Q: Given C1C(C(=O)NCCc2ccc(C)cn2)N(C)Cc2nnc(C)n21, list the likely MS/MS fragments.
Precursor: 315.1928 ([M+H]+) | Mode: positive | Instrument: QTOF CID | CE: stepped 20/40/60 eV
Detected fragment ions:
82.066 | 28; 84.056 | 21; 92.050 | 24; 110.072 | 62; 120.082 | 260; 137.108 | 21; 151.098 | 332; 169.110 | 24; 179.094 | 31; 196.120 | 22; 315.194 | 999
Collision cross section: 168.9
